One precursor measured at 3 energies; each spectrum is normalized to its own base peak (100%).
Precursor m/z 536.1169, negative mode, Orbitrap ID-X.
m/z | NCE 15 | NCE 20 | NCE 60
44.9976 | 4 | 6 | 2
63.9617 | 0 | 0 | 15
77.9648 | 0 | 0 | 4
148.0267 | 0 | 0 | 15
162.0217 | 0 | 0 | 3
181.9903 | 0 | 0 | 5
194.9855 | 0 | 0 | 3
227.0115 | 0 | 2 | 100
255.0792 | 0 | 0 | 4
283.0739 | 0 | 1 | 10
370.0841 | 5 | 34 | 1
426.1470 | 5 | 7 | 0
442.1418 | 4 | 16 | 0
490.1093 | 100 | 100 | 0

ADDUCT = [M+HCOO]-
FORMULA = C22H25N3O6S2
SMILES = COc1ccc(N2C(=O)C(C)(C)CS2(=O)=O)cc1S(=O)(=O)NCCc1c[nH]c2ccccc12
